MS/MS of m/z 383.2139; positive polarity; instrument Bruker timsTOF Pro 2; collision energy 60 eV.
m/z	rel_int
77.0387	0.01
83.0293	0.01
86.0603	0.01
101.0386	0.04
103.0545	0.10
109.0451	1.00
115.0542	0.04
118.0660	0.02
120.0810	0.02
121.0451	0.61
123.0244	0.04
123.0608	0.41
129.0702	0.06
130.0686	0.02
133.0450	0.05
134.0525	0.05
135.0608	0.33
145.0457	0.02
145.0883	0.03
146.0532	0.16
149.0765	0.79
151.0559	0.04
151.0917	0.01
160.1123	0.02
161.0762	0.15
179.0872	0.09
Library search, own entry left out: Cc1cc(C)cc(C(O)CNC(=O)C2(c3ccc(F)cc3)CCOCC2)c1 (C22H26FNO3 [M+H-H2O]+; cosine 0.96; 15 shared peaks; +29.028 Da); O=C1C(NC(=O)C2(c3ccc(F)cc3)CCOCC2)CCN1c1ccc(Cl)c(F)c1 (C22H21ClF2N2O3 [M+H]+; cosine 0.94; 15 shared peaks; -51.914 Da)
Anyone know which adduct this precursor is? [M+H]+
Neutral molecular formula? C23H27FN2O2
Any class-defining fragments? 109.0451 = fluorobenzyl
Enter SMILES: CC(CNC(=O)C1(c2ccc(F)cc2)CCOCC1)N1CCc2ccccc21
